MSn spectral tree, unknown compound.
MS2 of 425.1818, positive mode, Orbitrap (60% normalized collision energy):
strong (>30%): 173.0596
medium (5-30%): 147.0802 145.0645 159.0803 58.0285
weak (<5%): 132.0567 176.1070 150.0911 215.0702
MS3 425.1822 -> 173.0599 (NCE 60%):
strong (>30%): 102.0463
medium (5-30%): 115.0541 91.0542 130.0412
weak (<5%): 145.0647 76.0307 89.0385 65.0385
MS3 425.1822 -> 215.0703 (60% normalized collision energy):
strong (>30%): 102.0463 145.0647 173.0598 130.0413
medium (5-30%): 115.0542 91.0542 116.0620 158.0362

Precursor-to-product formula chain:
C22H25N4O5+ -(C11H16N4O3)-> C11H9O2+
C22H25N4O5+ -(C9H14N4O2)-> C13H11O3+
{"adduct": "[M+H]+", "formula": "C22H24N4O5", "smiles": "c1(NC(=O)C2CCC(=O)N(C)C2c2ccc(OC)cc2)cccc(C(=O)NC(N)=O)c1"}
